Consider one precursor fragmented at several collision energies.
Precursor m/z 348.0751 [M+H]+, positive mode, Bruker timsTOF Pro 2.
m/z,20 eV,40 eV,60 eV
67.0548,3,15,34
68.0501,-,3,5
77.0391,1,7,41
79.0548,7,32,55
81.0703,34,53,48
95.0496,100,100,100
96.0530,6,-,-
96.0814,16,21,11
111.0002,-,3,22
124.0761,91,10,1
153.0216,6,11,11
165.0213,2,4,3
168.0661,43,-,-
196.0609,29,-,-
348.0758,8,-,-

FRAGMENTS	168.0661 C8H10NO3+; 153.0216 C7H6ClN2+; 124.0761 C7H10NO+; 111.0002 C6H4Cl+; 96.0814 C6H10N+; 95.0496 C6H7O+; 81.0703 C6H9+; 79.0548 C6H7+
FORMULA	C16H14ClN3O4
SMILES	O=C1OC2(CCCC2)C(=O)N1Cc1nc(-c2ccc(Cl)cc2)no1
NAME	3-{[3-(4-chlorophenyl)-1,2,4-oxadiazol-5-yl]methyl}-1-oxa-3-azaspiro[4.4]nonane-2,4-dione
